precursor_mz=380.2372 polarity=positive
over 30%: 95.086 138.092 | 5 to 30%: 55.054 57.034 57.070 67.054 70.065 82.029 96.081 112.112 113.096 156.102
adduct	[M+H]+
candidate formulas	C20H33N3O2S (+1.5 ppm), C12H29N9O5 (+2.0 ppm), C18H38NO3PS (-2.8 ppm), C18H35FNO4P (+3.0 ppm); 17 CHNOPSFCl formulas within 5 ppm
formula	C20H33N3O2S
smiles	CC1CCN(C(CNC(=O)N2CCC(O)C(C)(C)C2)c2cccs2)CC1
instrument	Orbitrap ID-X
collision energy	60% (normalized)
